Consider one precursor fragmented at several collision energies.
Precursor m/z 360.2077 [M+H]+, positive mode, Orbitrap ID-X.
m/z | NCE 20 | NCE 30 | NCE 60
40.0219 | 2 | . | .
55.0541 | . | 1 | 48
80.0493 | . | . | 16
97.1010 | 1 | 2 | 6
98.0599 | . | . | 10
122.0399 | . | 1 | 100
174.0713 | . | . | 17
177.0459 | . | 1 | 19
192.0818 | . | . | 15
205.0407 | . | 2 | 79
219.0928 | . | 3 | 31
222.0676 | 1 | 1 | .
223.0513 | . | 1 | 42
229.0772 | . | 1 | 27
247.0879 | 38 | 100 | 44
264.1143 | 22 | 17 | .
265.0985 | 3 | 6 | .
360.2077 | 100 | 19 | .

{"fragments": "264.1143 C13H15FN3O2+; 247.0879 C13H12FN2O2+; 229.0772 C13H10FN2O+; 219.0928 C12H12FN2O+; 205.0407 C10H6FN2O2+; 177.0459 C9H6FN2O+; 98.0599 C5H8NO+; 80.0493 C5H6N+", "formula": "C20H26FN3O2", "name": "1-(4-fluorophenyl)-N-(2-methylcyclohexyl)-4-propoxy-1H-pyrazole-3-carboxamide", "smiles": "CCCOc1cn(-c2ccc(F)cc2)nc1C(=O)NC1CCCCC1C"}
